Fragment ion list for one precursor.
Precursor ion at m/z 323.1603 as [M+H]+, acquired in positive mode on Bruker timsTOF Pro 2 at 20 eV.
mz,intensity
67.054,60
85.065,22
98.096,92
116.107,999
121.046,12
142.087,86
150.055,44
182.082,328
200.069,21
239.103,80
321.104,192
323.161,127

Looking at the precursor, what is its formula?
C16H23N2O5+
Write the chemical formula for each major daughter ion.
182.082 C9H12NO3+, 116.107 C6H14NO+, 98.096 C6H12N+
Molecular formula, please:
C16H22N2O5
What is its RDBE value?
7
Key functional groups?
ester, alcohol, methoxy, urea, benzene ring
Which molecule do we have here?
methyl 4-({[1-(hydroxymethyl)cyclobutyl](methyl)carbamoyl}amino)-3-methoxybenzoate
Resolved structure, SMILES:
N(C(=O)N(C)C1(CO)CCC1)c1ccc(C(=O)OC)cc1OC
